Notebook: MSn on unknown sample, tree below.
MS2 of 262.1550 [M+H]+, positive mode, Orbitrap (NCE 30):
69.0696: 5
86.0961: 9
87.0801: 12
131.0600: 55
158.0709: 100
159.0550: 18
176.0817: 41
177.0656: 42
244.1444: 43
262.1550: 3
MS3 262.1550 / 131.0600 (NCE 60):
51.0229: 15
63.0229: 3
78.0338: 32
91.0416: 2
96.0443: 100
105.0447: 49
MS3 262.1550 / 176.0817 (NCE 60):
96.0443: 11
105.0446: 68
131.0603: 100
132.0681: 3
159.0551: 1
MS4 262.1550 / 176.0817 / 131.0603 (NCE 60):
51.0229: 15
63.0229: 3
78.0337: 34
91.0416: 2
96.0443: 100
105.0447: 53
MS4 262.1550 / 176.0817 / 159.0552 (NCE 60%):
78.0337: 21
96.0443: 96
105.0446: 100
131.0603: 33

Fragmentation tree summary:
C14H20N3O2+, minus C6H13NO2 gives C8H7N2+
C14H20N3O2+, minus C5H10O gives C9H10N3O+, minus CH3NO gives C8H7N2+
C14H20N3O2+, minus C5H10O gives C9H10N3O+, minus H3N gives C9H7N2O+
Molecular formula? C14H19N3O2
Structure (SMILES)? n1c(CC(=O)NC(C)(C)C(C)O)cn2ccccc12
